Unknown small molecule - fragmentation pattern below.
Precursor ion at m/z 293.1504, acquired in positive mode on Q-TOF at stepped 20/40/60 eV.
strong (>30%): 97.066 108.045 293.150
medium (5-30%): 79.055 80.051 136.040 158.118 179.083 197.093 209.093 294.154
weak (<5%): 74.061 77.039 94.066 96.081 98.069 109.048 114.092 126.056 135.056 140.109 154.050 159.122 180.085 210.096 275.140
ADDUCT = [M+H]+
PRECURSOR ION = C15H21N2O4+
FORMULA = C15H20N2O4
SMILES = Cc1cnc(C(=O)N2CCOC3(CCCOC3)C2)c(O)c1
